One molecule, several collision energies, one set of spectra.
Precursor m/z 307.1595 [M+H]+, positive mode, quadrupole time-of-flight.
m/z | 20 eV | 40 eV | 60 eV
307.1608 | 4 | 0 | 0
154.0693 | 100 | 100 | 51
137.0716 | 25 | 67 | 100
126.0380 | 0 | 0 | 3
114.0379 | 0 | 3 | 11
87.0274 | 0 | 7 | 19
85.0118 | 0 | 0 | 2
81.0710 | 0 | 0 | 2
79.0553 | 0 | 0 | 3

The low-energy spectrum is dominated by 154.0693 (C8H12NS+), the high-energy spectrum by 137.0716 (C7H9N2O+).
{"fragments": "154.0693 C8H12NS+; 137.0716 C7H9N2O+; 114.0379 C5H8NS+", "formula": "C15H22N4OS", "smiles": "Cc1nc(C(C)(C)NC(=O)c2c(C)nn(C)c2C)sc1C", "name": "N-[2-(4,5-dimethyl-1,3-thiazol-2-yl)propan-2-yl]-1,3,5-trimethyl-1H-pyrazole-4-carboxamide"}
